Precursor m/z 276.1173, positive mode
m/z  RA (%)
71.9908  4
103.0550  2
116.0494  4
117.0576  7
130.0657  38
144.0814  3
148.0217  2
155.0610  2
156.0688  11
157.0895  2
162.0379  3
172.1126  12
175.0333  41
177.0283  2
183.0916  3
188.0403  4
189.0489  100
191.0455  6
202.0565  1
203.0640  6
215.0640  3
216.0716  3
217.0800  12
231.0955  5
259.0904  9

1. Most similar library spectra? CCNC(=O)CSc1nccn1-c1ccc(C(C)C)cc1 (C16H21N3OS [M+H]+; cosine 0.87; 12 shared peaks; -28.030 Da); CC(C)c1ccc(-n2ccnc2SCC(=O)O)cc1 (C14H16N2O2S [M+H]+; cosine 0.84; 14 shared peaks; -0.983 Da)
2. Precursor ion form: [M+H]+
3. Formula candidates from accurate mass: C14H17N3OS (+2.9 ppm), C11H15F6N (-3.1 ppm), C13H22ClNOS (-3.8 ppm), C9H17F4N3S (+7.6 ppm); 26 CHNOPSFCl formulas within 10 ppm
4. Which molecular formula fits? C14H17N3OS
5. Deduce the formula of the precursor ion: C14H18N3OS+
6. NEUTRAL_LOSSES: H3N (ammonia) to 259.0904, CH3NO (formamide (or NH3 + CO)) to 231.0955
7. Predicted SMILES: CC(C)c1ccc(-n2ccnc2SCC(N)=O)cc1
8. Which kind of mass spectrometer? Bruker timsTOF Pro 2
9. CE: 40 eV
10. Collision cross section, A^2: 166.3
